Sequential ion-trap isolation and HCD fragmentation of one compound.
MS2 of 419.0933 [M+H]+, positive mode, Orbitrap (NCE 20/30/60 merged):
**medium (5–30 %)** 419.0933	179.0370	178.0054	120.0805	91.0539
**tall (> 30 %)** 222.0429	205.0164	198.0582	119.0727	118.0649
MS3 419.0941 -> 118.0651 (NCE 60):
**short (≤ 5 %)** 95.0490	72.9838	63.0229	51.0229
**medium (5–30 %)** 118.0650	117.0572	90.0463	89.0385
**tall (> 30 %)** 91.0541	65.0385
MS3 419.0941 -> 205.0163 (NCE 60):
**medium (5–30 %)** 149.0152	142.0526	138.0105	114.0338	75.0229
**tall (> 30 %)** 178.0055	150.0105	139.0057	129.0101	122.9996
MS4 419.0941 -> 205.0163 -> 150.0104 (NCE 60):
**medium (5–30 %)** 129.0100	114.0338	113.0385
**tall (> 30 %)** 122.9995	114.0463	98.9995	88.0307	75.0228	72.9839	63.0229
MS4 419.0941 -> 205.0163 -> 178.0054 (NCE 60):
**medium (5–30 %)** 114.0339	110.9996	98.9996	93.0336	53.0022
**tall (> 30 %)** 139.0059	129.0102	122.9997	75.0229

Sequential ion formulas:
C19H20ClN4O3S+ -(C11H12ClN3O3S)-> C8H8N+
C19H20ClN4O3S+ -(C9H14N2O2S)-> C10H6ClN2O+ -(C2HNO)-> C8H5ClN+
C19H20ClN4O3S+ -(C9H14N2O2S)-> C10H6ClN2O+ -(CHN)-> C9H5ClNO+
1. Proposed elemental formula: C19H19ClN4O3S
2. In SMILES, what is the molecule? c1n[nH]c(-c2ccc(Cl)cc2)c1C(=O)NC(C)c1cccc(NS(C)(=O)=O)c1
